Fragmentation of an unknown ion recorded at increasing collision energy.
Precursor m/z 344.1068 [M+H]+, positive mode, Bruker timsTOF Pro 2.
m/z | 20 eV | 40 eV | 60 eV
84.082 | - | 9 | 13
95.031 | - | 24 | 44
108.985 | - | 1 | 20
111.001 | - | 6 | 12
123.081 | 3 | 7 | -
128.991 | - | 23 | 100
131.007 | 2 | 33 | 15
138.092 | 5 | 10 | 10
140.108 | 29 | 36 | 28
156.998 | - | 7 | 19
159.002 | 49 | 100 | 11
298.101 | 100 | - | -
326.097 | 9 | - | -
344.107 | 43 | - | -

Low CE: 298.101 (C15H18ClFNO2+) most intense. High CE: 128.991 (C6H3ClF+) most intense.
fragments: 298.101 C15H18ClFNO2+; 159.002 C7H5ClFO+; 140.108 C8H14NO+; 131.007 C6H5ClF+; 128.991 C6H3ClF+; 95.031 C6H4F+; 84.082 C5H10N+
formula: C16H19ClFNO4
smiles: O=C(O)CCC1CCCCN1C(=O)COc1ccc(F)cc1Cl
